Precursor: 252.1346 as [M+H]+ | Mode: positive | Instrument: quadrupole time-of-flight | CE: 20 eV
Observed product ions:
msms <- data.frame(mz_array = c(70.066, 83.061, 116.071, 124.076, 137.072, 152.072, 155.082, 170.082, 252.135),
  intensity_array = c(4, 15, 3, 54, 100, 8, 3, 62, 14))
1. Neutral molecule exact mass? 251.1270
2. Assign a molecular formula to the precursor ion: C12H18N3O3+
3. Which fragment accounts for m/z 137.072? C7H9N2O+
4. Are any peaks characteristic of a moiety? 70.066 = pyrrolinium (proline/pyrrolidine immonium)
5. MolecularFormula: C12H17N3O3
6. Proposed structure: Cc1cnn(CCC(=O)N2CCCC2C(=O)O)c1
